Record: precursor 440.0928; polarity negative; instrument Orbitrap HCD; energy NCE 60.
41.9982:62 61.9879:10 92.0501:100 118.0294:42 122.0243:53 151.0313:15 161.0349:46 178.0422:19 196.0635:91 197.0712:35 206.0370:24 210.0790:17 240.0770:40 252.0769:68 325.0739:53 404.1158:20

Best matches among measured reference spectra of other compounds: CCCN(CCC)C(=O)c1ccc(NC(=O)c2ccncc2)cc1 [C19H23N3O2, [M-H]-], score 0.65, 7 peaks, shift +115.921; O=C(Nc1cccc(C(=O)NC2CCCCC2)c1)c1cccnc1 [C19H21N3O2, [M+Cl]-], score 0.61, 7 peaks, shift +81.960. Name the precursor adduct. [M+Cl]-. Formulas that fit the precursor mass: C23H20ClN3O2 (-2.5 ppm), C14H22ClFN7O2P (-2.8 ppm), C13H28NO9PS (+2.9 ppm), C10H18F3N7O7 (+3.5 ppm), C15H21ClFN5O5 (+4.6 ppm); 76 CHNOPSFCl formulas within 5 ppm. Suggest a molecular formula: C23H20ClN3O2. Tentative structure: O=C(NCC1(c2ccc(Cl)cc2)CC1)c1ccc(NC(=O)c2ccncc2)cc1.
